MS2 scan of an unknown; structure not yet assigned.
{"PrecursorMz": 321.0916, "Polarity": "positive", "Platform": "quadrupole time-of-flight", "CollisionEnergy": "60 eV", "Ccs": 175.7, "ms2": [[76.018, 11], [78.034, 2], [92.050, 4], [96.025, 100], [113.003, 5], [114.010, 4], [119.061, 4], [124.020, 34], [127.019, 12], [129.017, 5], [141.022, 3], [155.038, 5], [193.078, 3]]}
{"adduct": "[M+H]+", "neutral_mass": "320.0840", "precursor_ion": "C15H15ClFN4O+", "fragments": "155.038 C7H8ClN2+; 141.022 C6H6ClN2+; 124.020 C6H3FNO+; 119.061 C7H7N2+; 96.025 C5H3FN+; 76.018 C5H2N+", "formula": "C15H14ClFN4O", "rdbe": "10", "groups": "amide; aniline nitrogen; pyridine; piperazine; aryl fluoride; aryl chloride", "smiles": "O=C(c1cncc(F)c1)N1CCN(c2ccncc2Cl)CC1"}
